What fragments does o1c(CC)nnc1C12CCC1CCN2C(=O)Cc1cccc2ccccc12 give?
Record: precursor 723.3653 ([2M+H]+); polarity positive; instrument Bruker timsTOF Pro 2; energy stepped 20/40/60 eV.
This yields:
362.1854	100	C22H24N3O2+
194.1305	5	C10H16N3O+
138.1054	35
96.0819	37	C6H10N+
